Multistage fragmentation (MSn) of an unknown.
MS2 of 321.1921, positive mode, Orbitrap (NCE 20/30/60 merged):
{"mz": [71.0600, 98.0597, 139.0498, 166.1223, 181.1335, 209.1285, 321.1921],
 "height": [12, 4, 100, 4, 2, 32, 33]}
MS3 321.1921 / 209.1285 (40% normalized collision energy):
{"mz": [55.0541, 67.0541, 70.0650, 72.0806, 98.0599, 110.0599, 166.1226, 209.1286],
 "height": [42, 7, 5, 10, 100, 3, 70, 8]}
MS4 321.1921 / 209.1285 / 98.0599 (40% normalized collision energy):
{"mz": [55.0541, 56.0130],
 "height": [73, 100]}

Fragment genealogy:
C16H25N4O3+, minus C5H8N2O gives C11H17N2O2+, minus C6H9NO gives C5H8NO+
Adduct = [M+H]+
Formula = C16H24N4O3
Smiles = COc1nn(C)cc1C(=O)N1CCC(C(=O)N2CCCC2)CC1
